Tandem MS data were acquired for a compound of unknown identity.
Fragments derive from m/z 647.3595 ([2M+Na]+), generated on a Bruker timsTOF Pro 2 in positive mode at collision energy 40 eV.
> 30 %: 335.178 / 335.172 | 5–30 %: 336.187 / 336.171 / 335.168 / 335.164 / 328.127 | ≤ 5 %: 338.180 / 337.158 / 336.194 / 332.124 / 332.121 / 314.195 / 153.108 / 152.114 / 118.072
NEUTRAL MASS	312.1838
FORMULA	C19H24N2O2
RDBE	9
GROUPS	alcohol; urea; benzene ring
SMILES	O=C(NCCCc1ccccc1)NC(CO)Cc1ccccc1
